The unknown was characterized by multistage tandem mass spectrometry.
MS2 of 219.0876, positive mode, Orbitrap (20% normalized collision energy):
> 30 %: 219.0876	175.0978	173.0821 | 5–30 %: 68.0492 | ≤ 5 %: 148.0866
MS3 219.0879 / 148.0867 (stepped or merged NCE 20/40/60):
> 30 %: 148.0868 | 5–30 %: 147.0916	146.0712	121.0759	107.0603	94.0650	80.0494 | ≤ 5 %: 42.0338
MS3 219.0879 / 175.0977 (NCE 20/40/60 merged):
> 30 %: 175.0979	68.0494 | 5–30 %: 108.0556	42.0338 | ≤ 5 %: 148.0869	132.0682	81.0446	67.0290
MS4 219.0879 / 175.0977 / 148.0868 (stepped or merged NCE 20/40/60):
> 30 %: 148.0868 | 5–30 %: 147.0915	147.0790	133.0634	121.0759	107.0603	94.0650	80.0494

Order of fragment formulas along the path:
C10H11N4O2+, minus CO2 gives C9H11N4+, minus CHN gives C8H10N3+
Q: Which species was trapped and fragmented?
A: [M+H]+
Q: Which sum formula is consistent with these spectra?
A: C10H10N4O2
Q: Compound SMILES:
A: Cc1cnc(-c2ccn(C)n2)nc1C(=O)O
